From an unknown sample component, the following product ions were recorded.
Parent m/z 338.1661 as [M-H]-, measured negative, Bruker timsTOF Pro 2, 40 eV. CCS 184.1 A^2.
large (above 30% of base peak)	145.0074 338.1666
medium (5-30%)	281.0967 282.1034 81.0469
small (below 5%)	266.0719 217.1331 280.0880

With [M-H]- as the ion type, we get M = 338.1661 + 1.0073 = 339.1734.
Within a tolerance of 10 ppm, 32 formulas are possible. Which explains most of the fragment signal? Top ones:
C15H22F5N3 0.0 ppm, 100%
C15H25N5O2S +1.4 ppm, 100%
C17H26ClN3O2 +6.0 ppm, 100%
C16H26N3O3P +6.5 ppm, 100%
NOTE: C15H25N5O2S and C15H22F5N3 tie on coverage -> reporting C15H25N5O2S (+1.4 ppm, RDBE 6)
My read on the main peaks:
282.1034 C11H16N5O2S-, loss of butene (C4H8)
281.0967 C11H15N5O2S-, loss of C4H9
266.0719 C10H12N5O2S-, loss of C5H12
145.0074 C4H5N2O2S-, loss of C11H19N3
81.0469 C4H5N2-, loss of C11H19N3O2S
Assigned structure n1(C)cc(S(=O)(=O)Nc2cc(C(C)(C)C)nn2C(C)(C)C)cn1; molecular formula C15H25N5O2S.
